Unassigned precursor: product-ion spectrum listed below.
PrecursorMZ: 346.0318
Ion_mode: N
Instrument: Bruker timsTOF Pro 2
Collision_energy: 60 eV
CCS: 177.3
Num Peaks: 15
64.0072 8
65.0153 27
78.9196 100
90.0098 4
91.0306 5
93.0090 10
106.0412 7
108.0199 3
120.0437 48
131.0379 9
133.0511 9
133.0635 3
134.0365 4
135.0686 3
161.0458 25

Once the [M-H]- adduct is accounted for, M = 346.0318 + 1.0073 = 347.0391 Da.
Elemental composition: C14H14BrN5O, +2.6 ppm, RDBE 10.
MS2 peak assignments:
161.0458 C7H5N4O-, loss of C7H8BrN
134.0365 C6H4N3O-, loss of C8H9BrN2
133.0511 C6H5N4-, loss of C8H8BrNO
106.0412 C5H4N3-, loss of C9H9BrN2O
91.0306 C5H3N2-, loss of C9H10BrN3O
90.0098 C4N3-, loss of C10H13BrN2O
78.9196 Br-, loss of C14H13N5O; bromide
Substructures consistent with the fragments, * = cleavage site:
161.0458 *C(=O)Cn1nc(C)c(C#N)c1N
134.0365 *C(=O)Cn1nc(C)c(*)c1N
133.0511 *Cn1nc(C)c(C#N)c1N
106.0412 *c1c(C#N)c(C)nn1*
Solution: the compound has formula C14H14BrN5O and SMILES Cc1cc(NC(=O)Cn2nc(C)c(C#N)c2N)ccc1Br.
